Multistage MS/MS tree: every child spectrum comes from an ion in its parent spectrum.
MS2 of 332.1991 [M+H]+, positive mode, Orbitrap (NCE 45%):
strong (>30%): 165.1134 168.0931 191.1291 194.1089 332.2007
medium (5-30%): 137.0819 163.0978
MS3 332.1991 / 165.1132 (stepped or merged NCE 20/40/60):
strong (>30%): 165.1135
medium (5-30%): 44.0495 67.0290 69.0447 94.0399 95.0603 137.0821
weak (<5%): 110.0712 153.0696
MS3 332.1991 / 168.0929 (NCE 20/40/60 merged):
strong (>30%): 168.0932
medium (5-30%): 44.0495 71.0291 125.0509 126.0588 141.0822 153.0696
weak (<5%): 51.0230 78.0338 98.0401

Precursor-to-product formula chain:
C16H23FN7+, minus C8H10FN3 gives C8H13N4+
C16H23FN7+, minus C8H12N4 gives C8H11FN3+
- Assigned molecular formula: C16H22FN7
- SMILES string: CCNc1nccc(N2CCN(c3ncnc(CC)c3F)CC2)n1
